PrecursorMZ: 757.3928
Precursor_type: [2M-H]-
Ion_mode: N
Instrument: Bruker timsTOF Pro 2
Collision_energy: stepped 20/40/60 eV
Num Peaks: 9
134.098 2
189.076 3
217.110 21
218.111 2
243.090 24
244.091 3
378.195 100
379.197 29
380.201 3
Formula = C21H25N5O2
Groups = amide, benzene ring, pyrazole, pyrimidine
Smiles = CCc1cccc(C)c1NC(=O)CCc1c(C)nc2c(C(N)=O)cnn2c1C
